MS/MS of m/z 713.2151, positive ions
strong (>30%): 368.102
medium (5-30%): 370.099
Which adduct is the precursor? [2M+Na]+
Provide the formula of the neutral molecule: C19H20ClNO3
Annotate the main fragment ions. 368.102 C19H20ClNNaO3+
MS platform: Bruker timsTOF Pro 2
Energy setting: 40 eV
Collision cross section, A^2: 269.6
